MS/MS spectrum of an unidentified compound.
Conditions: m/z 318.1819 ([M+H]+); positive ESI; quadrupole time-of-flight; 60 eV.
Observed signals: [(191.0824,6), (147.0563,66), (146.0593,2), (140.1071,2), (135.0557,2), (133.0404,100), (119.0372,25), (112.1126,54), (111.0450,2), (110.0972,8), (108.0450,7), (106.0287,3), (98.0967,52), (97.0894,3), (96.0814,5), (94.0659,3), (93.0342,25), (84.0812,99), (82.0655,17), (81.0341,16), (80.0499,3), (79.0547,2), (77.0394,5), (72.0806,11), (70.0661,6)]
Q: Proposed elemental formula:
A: C17H23N3O3
Q: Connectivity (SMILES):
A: CCN1CCCC(c2nc(-c3ccc(OCCO)cc3)no2)C1
Q: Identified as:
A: 2-{4-[5-(1-ethylpiperidin-3-yl)-1,2,4-oxadiazol-3-yl]phenoxy}ethan-1-ol
